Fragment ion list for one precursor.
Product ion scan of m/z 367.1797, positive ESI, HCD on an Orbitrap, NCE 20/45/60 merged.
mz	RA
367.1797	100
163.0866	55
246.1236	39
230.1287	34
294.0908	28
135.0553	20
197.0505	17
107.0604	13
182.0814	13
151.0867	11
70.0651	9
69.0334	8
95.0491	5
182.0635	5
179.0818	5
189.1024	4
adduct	[M+H]+
precursor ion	C17H27N4O3S+
fragments	294.0908 C13H16N3O3S+, 230.1287 C13H16N3O+, 197.0505 C9H11NO2S+
formula	C17H26N4O3S
groups	sulfonamide
smiles	CCn1c(C)c(-c2nc(C3CC3)no2)c(S(=O)(=O)NCC(C)C)c1C
name	4-(3-CYCLOPROPYL-1,2,4-OXADIAZOL-5-YL)-1-ETHYL-2,5-DIMETHYL-N-(2-METHYLPROPYL)-1H-PYRROLE-3-SULFONAMIDE
